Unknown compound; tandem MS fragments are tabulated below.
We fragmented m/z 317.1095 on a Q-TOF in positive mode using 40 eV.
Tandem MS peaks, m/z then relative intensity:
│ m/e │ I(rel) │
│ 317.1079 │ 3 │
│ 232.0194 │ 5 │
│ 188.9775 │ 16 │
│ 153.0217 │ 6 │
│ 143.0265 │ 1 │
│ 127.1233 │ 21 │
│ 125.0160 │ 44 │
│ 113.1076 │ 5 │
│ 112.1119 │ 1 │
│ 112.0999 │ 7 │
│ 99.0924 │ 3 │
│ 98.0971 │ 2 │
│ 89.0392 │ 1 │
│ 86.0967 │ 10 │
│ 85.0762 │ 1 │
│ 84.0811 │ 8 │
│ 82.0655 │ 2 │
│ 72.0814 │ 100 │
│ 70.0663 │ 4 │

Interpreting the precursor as [M+H]+ gives M = 317.1095 - 1.0073, i.e. 316.1022 Da.
Elemental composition C14H21ClN2O2S (+3.2 ppm, RDBE 5), picked from 63 formulas within 10 ppm.
Interpreting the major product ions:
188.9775 C7H6ClO2S+, loss of C7H16N2
127.1233 C7H15N2+, loss of C7H7ClO2S
125.0160 C7H6Cl+, loss of C7H16N2O2S; chlorobenzyl
112.0999 C6H12N2+, loss of C8H10ClO2S
86.0967 C5H12N+, loss of C9H10ClNO2S
84.0811 C5H10N+, loss of C9H12ClNO2S
72.0814 C4H10N+, loss of C10H12ClNO2S
Spectrum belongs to 1-(3-chloro-4-methylbenzenesulfonyl)-2,3,4-trimethylpiperazine (C14H21ClN2O2S); structure given as c1cc(C)c(Cl)cc1S(=O)(=O)N1CCN(C)C(C)C1C.
